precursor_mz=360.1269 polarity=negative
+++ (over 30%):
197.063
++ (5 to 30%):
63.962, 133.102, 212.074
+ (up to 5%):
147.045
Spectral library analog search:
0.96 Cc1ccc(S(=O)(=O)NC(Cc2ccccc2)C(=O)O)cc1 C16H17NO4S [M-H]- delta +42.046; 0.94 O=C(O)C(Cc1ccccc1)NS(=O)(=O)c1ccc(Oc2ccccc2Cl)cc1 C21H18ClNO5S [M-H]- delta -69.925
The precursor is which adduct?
[M-H]-
Exact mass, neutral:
361.1348
Which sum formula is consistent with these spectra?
C19H23NO4S
Rings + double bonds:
9
Contained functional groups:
carboxylic acid; sulfonamide; benzene ring
Output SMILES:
S(=O)(=O)(NC(Cc1ccccc1)C(=O)O)c1c(C)c(C)cc(C)c1C
Instrument:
Orbitrap ID-X
Energy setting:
NCE 30%
